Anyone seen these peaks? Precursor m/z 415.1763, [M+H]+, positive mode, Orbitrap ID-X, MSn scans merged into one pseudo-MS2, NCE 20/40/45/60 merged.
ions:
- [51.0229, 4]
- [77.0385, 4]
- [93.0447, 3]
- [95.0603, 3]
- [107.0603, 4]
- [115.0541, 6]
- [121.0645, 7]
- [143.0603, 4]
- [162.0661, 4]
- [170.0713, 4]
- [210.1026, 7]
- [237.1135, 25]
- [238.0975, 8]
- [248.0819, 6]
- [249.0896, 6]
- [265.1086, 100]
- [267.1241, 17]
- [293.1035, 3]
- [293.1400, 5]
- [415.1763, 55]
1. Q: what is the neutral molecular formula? C24H22N4O3
2. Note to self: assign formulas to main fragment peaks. 267.1241 C15H15N4O+; 265.1086 C15H13N4O+; 238.0975 C14H12N3O+; 237.1135 C14H13N4+; 121.0645 C8H9O+
3. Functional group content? amide; benzene ring; pyrazole; pyrimidine
4. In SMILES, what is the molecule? CC(Oc1ccccc1)C(=O)N1CCc2c(nc3cc(-c4ccccc4)[nH]n3c2=O)C1
5. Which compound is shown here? 6-(2-phenoxypropanoyl)-2-phenyl-5,6,7,8-tetrahydropyrazolo[1,5-a]pyrido[3,4-d]pyrimidin-9(1H)-one
